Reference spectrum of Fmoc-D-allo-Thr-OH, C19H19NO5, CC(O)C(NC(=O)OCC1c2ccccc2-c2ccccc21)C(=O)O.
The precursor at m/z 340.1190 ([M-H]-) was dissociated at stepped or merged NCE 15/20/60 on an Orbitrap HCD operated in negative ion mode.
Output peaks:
mass_to_charge = { 41.9982, 72.0089, 74.0245, 100.0037, 118.0504, 144.0294 };
rel_int = { 0.02, 0.31, 0.17, 0.64, 0.64, 1.00 };
